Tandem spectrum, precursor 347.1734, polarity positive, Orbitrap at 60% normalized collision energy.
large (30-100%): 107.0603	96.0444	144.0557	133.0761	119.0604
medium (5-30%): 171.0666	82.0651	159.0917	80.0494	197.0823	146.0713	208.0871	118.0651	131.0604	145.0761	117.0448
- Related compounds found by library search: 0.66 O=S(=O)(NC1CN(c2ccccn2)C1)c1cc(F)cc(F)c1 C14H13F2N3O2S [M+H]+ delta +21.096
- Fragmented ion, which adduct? [M+H]+
- Anyone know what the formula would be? C18H18N8
- Enter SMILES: c1ccc(NCC2CCN(c3nc4ccccc4n4nnnc34)C2)nc1
